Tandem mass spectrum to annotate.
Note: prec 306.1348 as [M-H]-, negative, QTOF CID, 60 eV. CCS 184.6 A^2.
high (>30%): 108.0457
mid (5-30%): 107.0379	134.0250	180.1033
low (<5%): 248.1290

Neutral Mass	307.1420
Precursor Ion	C16H20NO5-
Fragments	134.0250 C7H4NO2-, 108.0457 C6H6NO-, 107.0379 C6H5NO-
Formula	C16H21NO5
Rdbe	7
Smiles	CC(C(=O)Nc1cccc(OCC(=O)O)c1)C1CCOCC1
